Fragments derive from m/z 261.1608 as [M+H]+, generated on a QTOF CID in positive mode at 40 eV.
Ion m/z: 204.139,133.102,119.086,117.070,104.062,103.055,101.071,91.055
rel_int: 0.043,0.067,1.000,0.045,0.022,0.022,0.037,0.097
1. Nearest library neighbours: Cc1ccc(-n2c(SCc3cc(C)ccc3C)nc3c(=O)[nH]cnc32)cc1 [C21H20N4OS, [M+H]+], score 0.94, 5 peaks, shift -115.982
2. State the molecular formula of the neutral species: C15H20N2O2
3. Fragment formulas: 204.139 C13H18NO+, 133.102 C10H13+, 119.086 C9H11+, 117.070 C9H9+, 91.055 C7H7+
4. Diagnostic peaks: 91.055 = benzyl/tropylium
5. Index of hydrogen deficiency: 7
6. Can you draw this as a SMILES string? Cc1ccc(CCC(=O)N2CCNC(=O)C2)c(C)c1
7. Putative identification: 4-[3-(2,4-dimethylphenyl)propanoyl]piperazin-2-one
